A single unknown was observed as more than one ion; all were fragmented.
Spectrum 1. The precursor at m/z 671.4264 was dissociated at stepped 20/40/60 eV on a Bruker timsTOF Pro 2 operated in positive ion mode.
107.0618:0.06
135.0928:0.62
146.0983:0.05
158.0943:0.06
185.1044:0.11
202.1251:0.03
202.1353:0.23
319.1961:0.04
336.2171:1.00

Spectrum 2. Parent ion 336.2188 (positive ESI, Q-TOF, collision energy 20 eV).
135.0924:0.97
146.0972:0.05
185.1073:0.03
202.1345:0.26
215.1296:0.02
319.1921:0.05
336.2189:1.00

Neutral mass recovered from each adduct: 335.2096 from 671.4264 as [2M+H]+; 335.2115 from 336.2188 as [M+H]+.
1. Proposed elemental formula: C20H25N5
2. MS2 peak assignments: from the [M+H]+ precursor, 319.1921 C20H23N4+, 202.1345 C12H16N3+, 185.1073 C12H13N2+, 135.0924 C8H11N2+
3. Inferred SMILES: Cc1ccc(C)c(-n2ncc(NC(C)c3cc4n(n3)CCC4)c2C)c1
